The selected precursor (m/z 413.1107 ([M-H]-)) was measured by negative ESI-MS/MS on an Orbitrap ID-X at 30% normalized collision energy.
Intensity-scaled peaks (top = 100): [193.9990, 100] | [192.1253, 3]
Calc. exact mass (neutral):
414.1183
Candidate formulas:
C17H18ClF3N6O (-0.7 ppm), C17H23N2O8P (-3.0 ppm), C12H27Cl2F2N4O3P (+3.3 ppm); 113 CHNOPSFCl formulas within 5 ppm
What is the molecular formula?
C17H18ClF3N6O
SMILES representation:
CN1CCN(c2ncc(NC(=O)Nc3ccc(Cl)c(C(F)(F)F)c3)cn2)CC1
